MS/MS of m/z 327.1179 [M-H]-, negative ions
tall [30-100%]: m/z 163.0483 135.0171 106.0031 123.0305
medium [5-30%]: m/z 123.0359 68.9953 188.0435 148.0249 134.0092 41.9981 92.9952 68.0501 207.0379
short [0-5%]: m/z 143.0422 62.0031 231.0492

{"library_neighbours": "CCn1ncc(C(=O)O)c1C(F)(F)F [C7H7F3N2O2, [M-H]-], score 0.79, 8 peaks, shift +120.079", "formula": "C13H15F3N6O", "rdbe": "8", "smiles": "CCn1cc(C(=O)Nc2nnc(C)n2C2CC2)c(C(F)(F)F)n1", "instrument": "Orbitrap ID-X", "collision_energy": "NCE 60"}
